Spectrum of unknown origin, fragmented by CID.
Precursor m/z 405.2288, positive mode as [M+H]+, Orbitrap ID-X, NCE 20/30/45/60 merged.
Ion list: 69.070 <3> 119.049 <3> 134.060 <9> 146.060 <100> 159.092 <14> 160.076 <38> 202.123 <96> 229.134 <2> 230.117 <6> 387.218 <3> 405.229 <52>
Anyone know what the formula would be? C24H28N4O2
Molecular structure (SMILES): CC(C)CC(C(=O)NCCCc1nc2ccccc2[nH]1)N1Cc2ccccc2C1=O
